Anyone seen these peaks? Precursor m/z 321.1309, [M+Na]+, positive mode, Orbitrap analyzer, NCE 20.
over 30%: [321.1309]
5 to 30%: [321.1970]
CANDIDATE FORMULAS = C11H18F4N4O (0.0 ppm), C15H22O6 (+0.1 ppm), C9H15FN10O (+0.8 ppm), C13H24F2O3S (+0.9 ppm), C10H23ClN4O4 (+3.0 ppm); 16 CHNOPSFCl formulas within 5 ppm
FORMULA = C15H22O6
RDBE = 5
